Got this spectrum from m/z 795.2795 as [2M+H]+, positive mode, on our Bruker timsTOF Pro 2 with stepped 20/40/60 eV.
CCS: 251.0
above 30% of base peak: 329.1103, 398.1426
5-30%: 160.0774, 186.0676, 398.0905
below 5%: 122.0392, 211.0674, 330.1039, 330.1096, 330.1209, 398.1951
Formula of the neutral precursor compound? C20H17F2N5O2. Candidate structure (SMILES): O=C(NC1CCN(c2c(F)cccc2F)C1=O)c1ccccc1Cn1cncn1. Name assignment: N-[1-(2,6-difluorophenyl)-2-oxopyrrolidin-3-yl]-2-[(1H-1,2,4-triazol-1-yl)methyl]benzamide.
